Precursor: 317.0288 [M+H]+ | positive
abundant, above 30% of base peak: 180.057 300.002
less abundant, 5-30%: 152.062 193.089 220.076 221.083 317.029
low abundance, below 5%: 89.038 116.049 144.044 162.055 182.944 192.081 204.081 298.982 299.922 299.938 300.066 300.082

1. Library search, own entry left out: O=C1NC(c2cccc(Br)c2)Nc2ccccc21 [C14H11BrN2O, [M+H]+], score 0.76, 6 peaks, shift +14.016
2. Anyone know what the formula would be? C15H13BrN2O
3. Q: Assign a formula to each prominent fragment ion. 300.002 C15H11BrNO+; 221.083 C15H11NO+; 220.076 C15H10NO+; 204.081 C15H10N+; 193.089 C14H11N+
4. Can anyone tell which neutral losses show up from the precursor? H3N (ammonia) to 300.002
5. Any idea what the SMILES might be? CC1(c2ccc(Br)cc2)NC(=O)c2ccccc2N1
6. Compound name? 2-(4-bromophenyl)-2-methyl-2,3-dihydro-4(1H)-quinazolinone
7. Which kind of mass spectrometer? Orbitrap ID-X
8. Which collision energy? stepped or merged NCE 20/30/60
